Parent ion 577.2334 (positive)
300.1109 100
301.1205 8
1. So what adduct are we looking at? [2M+Na]+
2. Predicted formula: C17H15N3O
3. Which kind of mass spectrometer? Bruker timsTOF Pro 2
4. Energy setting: 40 eV
5. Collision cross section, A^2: 228.1
